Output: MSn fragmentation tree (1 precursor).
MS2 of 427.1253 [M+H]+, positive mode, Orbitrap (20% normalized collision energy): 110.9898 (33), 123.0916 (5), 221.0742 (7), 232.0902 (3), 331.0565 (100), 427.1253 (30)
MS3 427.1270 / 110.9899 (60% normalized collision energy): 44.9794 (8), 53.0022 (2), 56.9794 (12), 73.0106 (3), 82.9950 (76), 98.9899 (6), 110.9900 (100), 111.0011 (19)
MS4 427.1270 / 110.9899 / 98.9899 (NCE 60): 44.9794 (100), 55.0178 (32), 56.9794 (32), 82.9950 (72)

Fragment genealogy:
C21H23N4O2S2+, minus C16H20N4OS gives C5H3OS+, minus C gives C4H3OS+
1. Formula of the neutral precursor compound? C21H22N4O2S2
2. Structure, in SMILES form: CCOc1cccc2sc(N(CCn3nc(C)cc3C)C(=O)c3cccs3)nc12
